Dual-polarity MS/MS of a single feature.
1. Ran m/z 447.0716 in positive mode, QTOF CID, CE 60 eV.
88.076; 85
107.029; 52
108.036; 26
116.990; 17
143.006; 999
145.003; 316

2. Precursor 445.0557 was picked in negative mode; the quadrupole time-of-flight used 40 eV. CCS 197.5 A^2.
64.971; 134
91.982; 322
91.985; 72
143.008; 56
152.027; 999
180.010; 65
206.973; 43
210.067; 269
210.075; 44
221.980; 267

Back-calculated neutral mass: 446.0643 from 447.0716 as [M+H]+; 446.0630 from 445.0557 as [M-H]-.
Formula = C19H21Cl2FN2O3S
Fragments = from the [M+H]+ precursor, 143.006 C7H5ClF+; 107.029 C7H4F+; 88.076 C4H10NO+
Smiles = N1(C(CNS(=O)(=O)Cc2ccc(F)c(Cl)c2)c2ccccc2Cl)CCOCC1
